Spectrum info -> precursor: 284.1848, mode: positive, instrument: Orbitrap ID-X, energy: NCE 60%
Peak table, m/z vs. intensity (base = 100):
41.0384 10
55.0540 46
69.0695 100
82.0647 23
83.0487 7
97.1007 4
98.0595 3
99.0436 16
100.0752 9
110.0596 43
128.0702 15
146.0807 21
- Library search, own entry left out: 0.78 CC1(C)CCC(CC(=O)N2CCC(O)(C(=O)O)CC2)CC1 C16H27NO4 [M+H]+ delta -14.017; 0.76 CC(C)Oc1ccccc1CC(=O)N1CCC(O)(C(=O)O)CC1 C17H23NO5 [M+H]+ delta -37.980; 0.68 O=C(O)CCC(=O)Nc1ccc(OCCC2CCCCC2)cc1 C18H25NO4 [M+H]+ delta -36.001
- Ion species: [M+H]+
- Which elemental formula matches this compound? C15H25NO4
- Determine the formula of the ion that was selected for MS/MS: C15H26NO4+
- What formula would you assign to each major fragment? 110.0596 C6H8NO+; 69.0695 C5H9+; 55.0540 C4H7+
- Assigned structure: O=C(CC1CCCCCC1)N1CCC(O)(C(=O)O)CC1
